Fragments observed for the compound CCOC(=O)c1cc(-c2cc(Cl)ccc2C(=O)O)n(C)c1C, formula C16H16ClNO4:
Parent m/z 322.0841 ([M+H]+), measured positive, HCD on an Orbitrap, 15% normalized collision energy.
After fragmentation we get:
```
322.084 → 27
304.073 → 7
276.042 → 100
232.052 → 40
```
